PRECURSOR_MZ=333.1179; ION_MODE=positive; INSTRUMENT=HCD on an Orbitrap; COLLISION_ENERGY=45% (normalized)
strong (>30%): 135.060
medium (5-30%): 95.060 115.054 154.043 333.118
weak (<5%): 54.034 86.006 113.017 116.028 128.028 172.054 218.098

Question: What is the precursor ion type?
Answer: [M+H]+
Question: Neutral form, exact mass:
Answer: 332.1107
Question: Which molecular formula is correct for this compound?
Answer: C16H17FN4OS
Question: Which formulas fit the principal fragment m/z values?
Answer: 154.043 C6H8N3S+; 135.060 C9H8F+; 128.028 C4H6N3S+; 116.028 C3H6N3S+; 115.054 C9H7+
Question: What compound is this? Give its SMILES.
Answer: Fc1ccc(C2(C(=O)NC3CN(c4nnc(C)s4)C3)CC2)cc1
Question: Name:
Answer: 1-(4-Fluorophenyl)-N-[1-(5-methyl-1,3,4-thiadiazol-2-yl)azetidin-3-yl]cyclopropane-1-carboxamide
